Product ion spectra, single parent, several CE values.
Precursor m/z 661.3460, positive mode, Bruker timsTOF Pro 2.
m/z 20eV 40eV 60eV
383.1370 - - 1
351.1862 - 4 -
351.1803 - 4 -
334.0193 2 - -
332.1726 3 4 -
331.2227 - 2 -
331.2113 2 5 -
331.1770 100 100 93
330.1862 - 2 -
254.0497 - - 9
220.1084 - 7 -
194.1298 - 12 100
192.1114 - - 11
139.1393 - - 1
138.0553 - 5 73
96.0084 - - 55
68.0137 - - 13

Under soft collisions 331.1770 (C17H23N4O3+) leads; under hard collisions 194.1298 (C10H16N3O+) leads.
1. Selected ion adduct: [2M+H]+
2. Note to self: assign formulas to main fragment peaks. 331.1770 C17H23N4O3+; 194.1298 C10H16N3O+; 192.1114 C10H14N3O+; 138.0553 C7H8NO2+; 96.0084 C4H2NO2+; 68.0137 C3H2NO+
3. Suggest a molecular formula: C17H22N4O3
4. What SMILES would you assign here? Cc1noc(C23CCCC2CN(C(=O)c2conc2C(C)C)C3)n1
